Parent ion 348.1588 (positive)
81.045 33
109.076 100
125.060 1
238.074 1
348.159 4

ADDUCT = [M+H]+
FORMULA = C17H22ClN5O
RDBE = 9
NAME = 1-(5-chloropyridine-2-carbonyl)-4-[(1-ethyl-1H-pyrazol-4-yl)methyl]-1,4-diazepane
SMILES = CCn1cc(CN2CCCN(C(=O)c3ccc(Cl)cn3)CC2)cn1
INSTRUMENT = Bruker timsTOF Pro 2
COLLISION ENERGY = 20/40/60 eV combined
CCS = 180.3
